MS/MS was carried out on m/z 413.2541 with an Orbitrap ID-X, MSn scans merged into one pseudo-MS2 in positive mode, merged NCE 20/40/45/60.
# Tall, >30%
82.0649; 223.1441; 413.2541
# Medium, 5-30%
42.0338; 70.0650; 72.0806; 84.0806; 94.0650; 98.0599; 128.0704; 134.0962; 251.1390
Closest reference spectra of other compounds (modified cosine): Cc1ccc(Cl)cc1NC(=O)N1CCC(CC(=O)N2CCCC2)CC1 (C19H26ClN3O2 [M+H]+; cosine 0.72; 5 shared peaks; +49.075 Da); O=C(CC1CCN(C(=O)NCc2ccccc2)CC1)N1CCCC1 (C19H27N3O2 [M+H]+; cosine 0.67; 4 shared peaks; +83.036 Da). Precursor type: [M+H]+. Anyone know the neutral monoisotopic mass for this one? 412.2474. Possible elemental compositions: C23H32N4O3 (-1.5 ppm), C16H29FN10O2 (+2.2 ppm), C20H38F2O4S (+2.3 ppm), C16H32N10OS (-3.2 ppm); 29 CHNOPSFCl formulas within 5 ppm. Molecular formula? C23H32N4O3. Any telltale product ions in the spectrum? 84.0806 = tetrahydropyridinium (piperidine type); 70.0650 = pyrrolinium (proline/pyrrolidine immonium). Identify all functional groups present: amide; lactam; tertiary amine; aniline nitrogen; benzene ring; piperidine; piperazine. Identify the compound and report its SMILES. CN1CC2(CC3CCC(C2)N3CC(=O)N2CCN(c3ccccc3)CC2)OCC1=O.
